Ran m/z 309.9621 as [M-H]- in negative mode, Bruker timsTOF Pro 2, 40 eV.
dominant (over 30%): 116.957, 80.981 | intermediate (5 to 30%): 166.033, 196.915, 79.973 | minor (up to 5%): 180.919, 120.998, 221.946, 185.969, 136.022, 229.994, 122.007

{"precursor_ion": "C9H9ClNO5S2-", "formula": "C9H10ClNO5S2", "groups": "carboxylic acid; sulfonamide; morpholine; thiophene; aryl chloride", "smiles": "O=C(O)C1COCCN1S(=O)(=O)c1ccc(Cl)s1"}
